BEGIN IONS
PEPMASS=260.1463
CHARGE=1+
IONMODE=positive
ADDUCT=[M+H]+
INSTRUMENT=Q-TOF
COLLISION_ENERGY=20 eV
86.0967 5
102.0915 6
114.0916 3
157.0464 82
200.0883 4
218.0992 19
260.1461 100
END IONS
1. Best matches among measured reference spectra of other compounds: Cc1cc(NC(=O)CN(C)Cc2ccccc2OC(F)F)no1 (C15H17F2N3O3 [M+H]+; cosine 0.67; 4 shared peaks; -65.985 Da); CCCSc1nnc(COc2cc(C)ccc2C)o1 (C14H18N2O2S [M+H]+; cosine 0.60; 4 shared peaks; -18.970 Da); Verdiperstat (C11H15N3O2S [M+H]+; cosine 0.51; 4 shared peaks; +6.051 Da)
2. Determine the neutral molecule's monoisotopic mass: 259.1384
3. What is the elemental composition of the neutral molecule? C13H19F2NO2
4. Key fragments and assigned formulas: 218.0992 C10H14F2NO2+; 200.0883 C10H12F2NO+; 157.0464 C8H7F2O+; 102.0915 C5H12NO+; 86.0967 C5H12N+
5. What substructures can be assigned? alcohol; tertiary amine; benzene ring
6. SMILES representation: c1cc(CN(CCO)C(C)C)cc(OC(F)F)c1
